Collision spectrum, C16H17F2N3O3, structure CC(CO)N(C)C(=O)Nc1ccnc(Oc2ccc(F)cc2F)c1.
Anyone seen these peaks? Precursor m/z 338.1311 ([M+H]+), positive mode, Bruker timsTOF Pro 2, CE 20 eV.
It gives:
{"mz": [249.048,338.131,90.092,223.068], "intensity": [100,21,17,6], "annotation": ["C12H7F2N2O2+","C16H18F2N3O3+","C4H12NO+","C11H9F2N2O+"]}
Ion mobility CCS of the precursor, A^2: 178.0
